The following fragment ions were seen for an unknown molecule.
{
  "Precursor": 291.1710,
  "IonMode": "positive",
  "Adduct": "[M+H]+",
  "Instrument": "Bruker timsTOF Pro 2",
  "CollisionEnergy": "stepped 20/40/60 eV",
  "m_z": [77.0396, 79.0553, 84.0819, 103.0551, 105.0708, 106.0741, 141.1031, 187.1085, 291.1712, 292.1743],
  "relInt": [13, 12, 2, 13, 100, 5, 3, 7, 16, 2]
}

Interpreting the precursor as [M+H]+ gives M = 291.1710 - 1.0073, i.e. 290.1637 Da.
With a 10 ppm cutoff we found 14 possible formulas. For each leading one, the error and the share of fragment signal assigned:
C9H22N8OS 0.0 ppm, 90%
C16H22N2O3 +2.3 ppm, 99%
C10H23N6O2P +5.9 ppm, 90%
C14H19FN6 -6.2 ppm, 91%
On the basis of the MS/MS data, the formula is C16H22N2O3 (+2.3 ppm; 7 rings and double bonds).
Peak-by-peak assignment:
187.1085 C8H15N2O3+, loss of C8H8
105.0708 C8H9+, loss of C8H14N2O3
103.0551 C8H7+, loss of C8H16N2O3
79.0553 C6H7+, loss of C10H16N2O3
77.0396 C6H5+, loss of C10H18N2O3; phenyl
Substructures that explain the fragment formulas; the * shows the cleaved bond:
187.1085 *OCC(=O)N1CC(C)C(C(N)=O)C1
105.0708 *CCc1ccccc1
103.0551 *CCc1ccccc1
79.0553 *c1ccccc1
Taken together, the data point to CC1CN(C(=O)COCCc2ccccc2)CC1C(N)=O (C16H22N2O3).
FYI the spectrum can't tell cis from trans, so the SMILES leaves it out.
